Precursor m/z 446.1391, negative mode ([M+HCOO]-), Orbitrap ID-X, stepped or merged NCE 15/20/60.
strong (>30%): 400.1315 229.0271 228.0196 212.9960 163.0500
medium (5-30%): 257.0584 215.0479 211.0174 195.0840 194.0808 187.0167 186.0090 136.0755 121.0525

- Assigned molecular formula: C20H23N3O4S
- What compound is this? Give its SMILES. CCOc1ccc(NC(C)=O)cc1S(=O)(=O)NCCc1c[nH]c2ccccc12
